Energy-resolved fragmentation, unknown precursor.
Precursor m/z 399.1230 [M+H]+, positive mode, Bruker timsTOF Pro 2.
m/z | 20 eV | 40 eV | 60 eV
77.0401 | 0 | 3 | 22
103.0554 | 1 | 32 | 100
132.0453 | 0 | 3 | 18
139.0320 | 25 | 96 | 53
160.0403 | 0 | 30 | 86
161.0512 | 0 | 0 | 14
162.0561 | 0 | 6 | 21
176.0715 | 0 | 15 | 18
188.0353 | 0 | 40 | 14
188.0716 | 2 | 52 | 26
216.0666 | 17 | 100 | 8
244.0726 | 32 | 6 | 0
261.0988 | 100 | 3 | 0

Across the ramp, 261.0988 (C12H13N4O3+) is the base peak at the low end and 103.0554 (C8H7+) at the high end.
formula	C20H19ClN4O3
name	N-[(1S)-1-(2-chlorophenyl)ethyl]-1-(2,3-dihydro-1,4-benzodioxin-6-yl)-5-methyl-1H-1,2,3-triazole-4-carboxamide
smiles	Cc1c(C(=O)NC(C)c2ccccc2Cl)nnn1-c1ccc2c(c1)OCCO2
